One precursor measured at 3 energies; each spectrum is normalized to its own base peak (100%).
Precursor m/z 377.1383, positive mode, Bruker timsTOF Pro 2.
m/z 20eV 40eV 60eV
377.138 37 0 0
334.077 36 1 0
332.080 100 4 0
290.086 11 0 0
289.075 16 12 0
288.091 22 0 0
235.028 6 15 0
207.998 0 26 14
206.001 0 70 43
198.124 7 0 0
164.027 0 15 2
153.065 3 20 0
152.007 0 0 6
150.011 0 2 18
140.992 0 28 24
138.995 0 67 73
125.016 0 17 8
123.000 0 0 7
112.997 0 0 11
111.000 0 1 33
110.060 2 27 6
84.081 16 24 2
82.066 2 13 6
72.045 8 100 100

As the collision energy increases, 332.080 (C16H15ClN3O3+) gives way to 72.045 (C3H6NO+) as the dominant ion.
Adduct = [M+H]+
Formula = C18H21ClN4O3
Smiles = C1CN(C(=O)c2cc(-c3cccc(Cl)c3)on2)CCC1NC(=O)N(C)C
